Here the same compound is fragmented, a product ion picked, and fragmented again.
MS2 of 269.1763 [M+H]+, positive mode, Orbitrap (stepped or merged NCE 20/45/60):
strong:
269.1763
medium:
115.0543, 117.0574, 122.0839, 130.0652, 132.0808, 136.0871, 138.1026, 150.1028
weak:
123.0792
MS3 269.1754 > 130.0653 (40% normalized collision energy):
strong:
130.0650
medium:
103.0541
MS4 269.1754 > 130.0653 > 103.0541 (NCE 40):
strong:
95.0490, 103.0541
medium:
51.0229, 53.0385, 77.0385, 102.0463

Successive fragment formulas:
C16H21N4+ -(C7H13N3)-> C9H8N+ -(CHN)-> C8H7+
formula	C16H20N4
smiles	CC(C)c1cc(N2CCCC2c2cccnc2)ncn1
